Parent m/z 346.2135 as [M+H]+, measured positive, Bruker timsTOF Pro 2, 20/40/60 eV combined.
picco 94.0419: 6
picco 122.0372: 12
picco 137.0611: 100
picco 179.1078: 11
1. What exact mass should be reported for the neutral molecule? 345.2052
2. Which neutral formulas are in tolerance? C19H27N3O3 (+2.8 ppm), C9H25F2N9O3 (+4.0 ppm), C17H24FN7 (-4.3 ppm), C19H27F4N (-5.0 ppm), C15H31F3NO2P (+5.1 ppm); 27 CHNOPSFCl formulas within 10 ppm
3. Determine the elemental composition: C19H27N3O3
4. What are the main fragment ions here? 179.1078 C11H15O2+; 137.0611 C8H9O2+; 94.0419 C4H4N3+
5. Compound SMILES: C(C)(C)Oc1ccc(CNc2nnc(CC3CCCC3)o2)cc1OC
